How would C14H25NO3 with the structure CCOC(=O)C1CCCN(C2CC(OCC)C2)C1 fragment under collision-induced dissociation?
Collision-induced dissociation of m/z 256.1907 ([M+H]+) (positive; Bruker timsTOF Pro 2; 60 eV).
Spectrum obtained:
strong (over 30%) | 80.0506 [C5H6N+], 84.0825 [C5H10N+], 94.0652 [C6H8N+], 108.0822 [C7H10N+], 120.0818 [C8H10N+], 122.0972 [C8H12N+], 134.0970 [C9H12N+], 136.1123 [C9H14N+]
